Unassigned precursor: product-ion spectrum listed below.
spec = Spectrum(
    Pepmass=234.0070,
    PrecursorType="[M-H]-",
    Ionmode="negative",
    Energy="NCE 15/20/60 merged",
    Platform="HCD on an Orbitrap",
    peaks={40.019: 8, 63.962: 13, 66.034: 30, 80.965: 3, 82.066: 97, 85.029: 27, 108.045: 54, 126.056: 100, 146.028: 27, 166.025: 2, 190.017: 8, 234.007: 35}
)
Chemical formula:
C7H9NO6S
Does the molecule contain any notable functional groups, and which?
carboxylic acid; primary amine
What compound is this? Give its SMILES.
NC1(C(=O)O)CS(=O)(=O)C2C(C(=O)O)C21
